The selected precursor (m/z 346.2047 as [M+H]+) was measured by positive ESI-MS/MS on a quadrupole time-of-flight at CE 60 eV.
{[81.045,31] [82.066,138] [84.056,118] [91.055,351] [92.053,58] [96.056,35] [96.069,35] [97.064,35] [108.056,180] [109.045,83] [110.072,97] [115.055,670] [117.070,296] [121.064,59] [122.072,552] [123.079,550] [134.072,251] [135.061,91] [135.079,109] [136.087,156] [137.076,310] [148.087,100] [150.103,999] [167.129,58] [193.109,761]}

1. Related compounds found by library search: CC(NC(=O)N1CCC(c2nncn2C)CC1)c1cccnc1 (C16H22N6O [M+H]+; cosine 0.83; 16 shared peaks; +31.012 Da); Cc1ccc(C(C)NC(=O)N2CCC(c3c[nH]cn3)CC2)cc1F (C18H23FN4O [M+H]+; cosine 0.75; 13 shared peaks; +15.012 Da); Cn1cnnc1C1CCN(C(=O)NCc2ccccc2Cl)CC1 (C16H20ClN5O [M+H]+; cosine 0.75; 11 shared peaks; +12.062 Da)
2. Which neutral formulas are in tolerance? C17H31NO4S (+0.1 ppm), C18H24FN5O (+2.7 ppm), C18H27N5S (-3.7 ppm), C21H23N5 (+6.0 ppm), C15H28FN5OS (-7.1 ppm); 26 CHNOPSFCl formulas within 10 ppm
3. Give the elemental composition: C18H24FN5O
4. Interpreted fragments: 193.109 C9H13N4O+; 150.103 C8H12N3+; 115.055 C9H7+
5. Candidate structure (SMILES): c1(C2CCN(C(=O)NC(C)c3ccc(C)c(F)c3)CC2)nncn1C
